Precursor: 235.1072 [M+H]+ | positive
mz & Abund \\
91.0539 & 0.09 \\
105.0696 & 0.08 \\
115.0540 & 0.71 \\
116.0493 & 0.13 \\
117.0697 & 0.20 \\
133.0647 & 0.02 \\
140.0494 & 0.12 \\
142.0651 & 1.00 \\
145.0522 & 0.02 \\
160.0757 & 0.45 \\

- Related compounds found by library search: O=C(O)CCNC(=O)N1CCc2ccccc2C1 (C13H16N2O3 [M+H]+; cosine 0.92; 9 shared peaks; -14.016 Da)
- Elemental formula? C12H14N2O3
- Give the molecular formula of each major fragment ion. 160.0757 C10H10NO+; 142.0651 C10H8N+; 115.0540 C9H7+
- Calc. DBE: 7
- Report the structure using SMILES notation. c1ccc2c(c1)CCN(C(=O)NCC(=O)O)C2
- Instrument: Orbitrap ID-X
- CE: 60% (normalized)
